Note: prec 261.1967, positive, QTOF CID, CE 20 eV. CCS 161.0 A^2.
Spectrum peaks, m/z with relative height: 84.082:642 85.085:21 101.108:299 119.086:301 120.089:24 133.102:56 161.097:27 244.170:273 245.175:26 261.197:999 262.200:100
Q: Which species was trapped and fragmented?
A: [M+H]+
Q: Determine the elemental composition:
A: C16H24N2O
Q: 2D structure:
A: Cc1ccc(CCC(=O)N2CCC(N)CC2)c(C)c1
Q: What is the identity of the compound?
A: 1-(4-aminopiperidin-1-yl)-3-(2,4-dimethylphenyl)propan-1-one
